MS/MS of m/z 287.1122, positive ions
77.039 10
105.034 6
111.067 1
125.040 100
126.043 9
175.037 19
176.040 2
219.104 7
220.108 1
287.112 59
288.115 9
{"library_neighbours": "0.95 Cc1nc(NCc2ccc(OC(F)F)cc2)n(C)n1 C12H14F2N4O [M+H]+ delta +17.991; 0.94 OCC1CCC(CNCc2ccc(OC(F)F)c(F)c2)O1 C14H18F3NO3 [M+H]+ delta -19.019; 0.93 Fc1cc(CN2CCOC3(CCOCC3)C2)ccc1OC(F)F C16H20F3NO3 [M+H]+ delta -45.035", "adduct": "[M+H]+", "formula": "C12H13F3N4O", "smiles": "Cc1nc(NCc2ccc(OC(F)F)c(F)c2)n(C)n1", "instrument": "Bruker timsTOF Pro 2", "collision_energy": "20/40/60 eV combined", "ccs": "159.2"}
